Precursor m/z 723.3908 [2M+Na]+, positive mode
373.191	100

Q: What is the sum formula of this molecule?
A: C19H27FN2O3
Q: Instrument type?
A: Bruker timsTOF Pro 2
Q: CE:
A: 60 eV
Q: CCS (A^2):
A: 273.6
